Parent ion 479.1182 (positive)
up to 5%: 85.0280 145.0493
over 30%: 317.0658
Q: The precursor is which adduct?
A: [M+H]+
Q: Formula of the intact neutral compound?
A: C22H22O12
Q: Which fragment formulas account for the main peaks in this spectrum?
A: 317.0658 C16H13O7+; 85.0280 C4H5O2+
Q: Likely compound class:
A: Flavonoids / Flavonoid glycosides
Q: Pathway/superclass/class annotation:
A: Shikimates and Phenylpropanoids; Flavonoids; Flavonols
Q: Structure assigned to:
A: Rhamnetin 3-O-
Q: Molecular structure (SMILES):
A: c12c(O)cc(OC)cc1oc(-c1ccc(O)c(O)c1)c(OC1OC(CO)C(O)C(O)C1O)c2=O
Q: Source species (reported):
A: Oxytropis strobilacea, Oxytropis racemosa
Q: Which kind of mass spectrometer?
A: Orbitrap ID-X
Q: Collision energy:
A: NCE 20
